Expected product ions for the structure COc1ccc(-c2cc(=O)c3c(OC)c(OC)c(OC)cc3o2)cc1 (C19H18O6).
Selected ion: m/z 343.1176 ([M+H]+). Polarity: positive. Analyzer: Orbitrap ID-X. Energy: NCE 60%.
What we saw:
122.0363 15
132.0569 22
133.0648 65
135.0441 44
153.0182 100 C7H5O4+
168.0418 52
171.0290 19
181.0133 27
199.0239 27
239.0707 28
253.0861 20 C16H13O3+
267.0656 26 C16H11O4+
281.0813 51 C17H13O4+
282.0894 39 C17H14O4+
284.0688 19 C16H12O5+
285.0763 90 C16H13O5+
299.0918 42 C17H15O5+
309.0763 28 C18H13O5+
311.0554 21
313.0714 69 C17H13O6+
